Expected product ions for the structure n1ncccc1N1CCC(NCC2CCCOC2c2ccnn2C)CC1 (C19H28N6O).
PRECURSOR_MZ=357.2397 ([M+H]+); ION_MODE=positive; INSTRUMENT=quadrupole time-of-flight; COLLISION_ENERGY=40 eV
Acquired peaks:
> m/z: 70.0663; Int: 126 <C4H8N+>
> m/z: 81.0458; Int: 29 <C4H5N2+>
> m/z: 108.0561; Int: 1000 <C5H6N3+>
> m/z: 122.0718; Int: 546 <C6H8N3+>
> m/z: 134.0719; Int: 142 <C7H8N3+>
> m/z: 150.1031; Int: 26 <C8H12N3+>
> m/z: 162.1034; Int: 667 <C9H12N3+>
> m/z: 167.1187; Int: 138 <C9H15N2O+>
> m/z: 191.1297; Int: 254 <C10H15N4+>
CCS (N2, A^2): 179.4
